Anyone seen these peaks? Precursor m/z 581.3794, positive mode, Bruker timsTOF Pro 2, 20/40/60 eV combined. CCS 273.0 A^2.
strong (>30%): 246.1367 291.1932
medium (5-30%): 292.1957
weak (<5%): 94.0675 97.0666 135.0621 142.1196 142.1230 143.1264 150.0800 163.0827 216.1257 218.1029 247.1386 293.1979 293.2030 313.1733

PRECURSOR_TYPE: [2M+H]+
Which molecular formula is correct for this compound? C14H22N6O
Assigned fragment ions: 291.1932 C14H23N6O+, 246.1367 C12H16N5O+
Which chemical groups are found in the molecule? tertiary amine
Suggested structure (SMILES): Cc1nnc2ccc(NCC3(N(C)C)CCOCC3)nn12
